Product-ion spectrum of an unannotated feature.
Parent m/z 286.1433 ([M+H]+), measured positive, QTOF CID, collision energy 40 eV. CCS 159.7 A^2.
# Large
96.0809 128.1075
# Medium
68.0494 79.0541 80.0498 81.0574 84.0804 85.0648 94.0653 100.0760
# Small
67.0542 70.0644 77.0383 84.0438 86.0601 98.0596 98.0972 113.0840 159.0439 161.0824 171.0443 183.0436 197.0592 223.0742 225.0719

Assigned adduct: [M+H]+. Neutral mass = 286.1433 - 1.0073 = 285.1360 Da.
Formula: C12H20ClN5O, +1.4 ppm, RDBE 5 (one of 25 candidates at 10 ppm).
Annotated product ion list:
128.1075 C7H14NO+, loss of C5H7ClN4
96.0809 C6H10N+, loss of C6H11ClN4O
94.0653 C6H8N+, loss of C6H13ClN4O
85.0648 C5H9O+, loss of C7H12ClN5
81.0574 C5H7N+, loss of C7H14ClN4O
Compound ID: 5-chloro-N4-{[(2S,4S)-4-methoxy-1-methylpyrrolidin-2-yl]methyl}-N4-methylpyrimidine-4,6-diamine; molecular formula C12H20ClN5O; SMILES COC1CC(CN(C)c2ncnc(N)c2Cl)N(C)C1
